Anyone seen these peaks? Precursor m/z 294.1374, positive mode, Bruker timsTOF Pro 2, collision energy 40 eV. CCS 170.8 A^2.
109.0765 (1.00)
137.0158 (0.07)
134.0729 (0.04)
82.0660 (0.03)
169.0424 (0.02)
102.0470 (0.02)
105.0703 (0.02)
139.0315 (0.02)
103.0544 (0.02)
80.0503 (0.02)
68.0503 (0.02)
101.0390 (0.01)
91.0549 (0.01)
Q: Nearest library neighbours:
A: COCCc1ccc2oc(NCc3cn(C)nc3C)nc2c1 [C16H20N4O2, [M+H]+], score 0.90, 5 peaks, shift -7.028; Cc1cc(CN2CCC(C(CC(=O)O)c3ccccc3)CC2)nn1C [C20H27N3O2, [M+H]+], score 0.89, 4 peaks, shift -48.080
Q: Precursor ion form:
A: [M+H]+
Q: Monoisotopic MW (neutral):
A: 293.1295
Q: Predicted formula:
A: C15H20ClN3O
Q: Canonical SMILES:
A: COCC(NCc1nn(C)cc1C)c1ccc(Cl)cc1
